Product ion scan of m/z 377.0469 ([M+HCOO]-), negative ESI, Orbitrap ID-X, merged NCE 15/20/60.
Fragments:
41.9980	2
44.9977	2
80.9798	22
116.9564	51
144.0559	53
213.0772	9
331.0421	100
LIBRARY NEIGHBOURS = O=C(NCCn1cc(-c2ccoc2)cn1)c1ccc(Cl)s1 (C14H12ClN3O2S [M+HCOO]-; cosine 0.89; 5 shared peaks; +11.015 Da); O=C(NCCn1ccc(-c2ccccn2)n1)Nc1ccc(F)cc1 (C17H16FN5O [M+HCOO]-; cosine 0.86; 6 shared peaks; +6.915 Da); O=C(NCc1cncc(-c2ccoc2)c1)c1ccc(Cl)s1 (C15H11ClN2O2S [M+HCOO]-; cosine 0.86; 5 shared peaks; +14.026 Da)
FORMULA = C15H13ClN4OS
SMILES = O=C(NCCn1ccc(-c2ccncc2)n1)c1ccc(Cl)s1
